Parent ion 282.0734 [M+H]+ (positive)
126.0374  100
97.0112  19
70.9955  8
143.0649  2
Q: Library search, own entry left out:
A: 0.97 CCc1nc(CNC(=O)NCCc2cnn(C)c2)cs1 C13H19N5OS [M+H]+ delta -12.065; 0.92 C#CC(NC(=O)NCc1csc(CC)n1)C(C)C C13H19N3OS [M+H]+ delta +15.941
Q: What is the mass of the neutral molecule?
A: 281.0657
Q: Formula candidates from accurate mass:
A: C12H15N3OS2 (+1.7 ppm), C7H10F3N7S (-3.3 ppm), C12H9F6N (+7.8 ppm); 43 CHNOPSFCl formulas within 10 ppm
Q: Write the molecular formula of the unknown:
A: C12H15N3OS2
Q: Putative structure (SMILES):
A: CCc1nc(CNC(=O)NCc2ccsc2)cs1
Q: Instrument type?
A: Bruker timsTOF Pro 2
Q: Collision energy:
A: 40 eV
Q: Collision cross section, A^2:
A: 163.0
